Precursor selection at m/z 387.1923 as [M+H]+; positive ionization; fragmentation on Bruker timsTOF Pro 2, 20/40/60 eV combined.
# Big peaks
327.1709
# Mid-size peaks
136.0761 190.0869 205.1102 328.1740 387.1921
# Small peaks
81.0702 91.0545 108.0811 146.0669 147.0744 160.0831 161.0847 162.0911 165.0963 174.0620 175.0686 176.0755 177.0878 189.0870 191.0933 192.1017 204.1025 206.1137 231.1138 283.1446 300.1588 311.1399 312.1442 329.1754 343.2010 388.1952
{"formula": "C21H26N2O5", "smiles": "COc1cc2c(cc1OC)C(CC(=O)O)N(Cc1noc3c1CCCC3)CC2"}
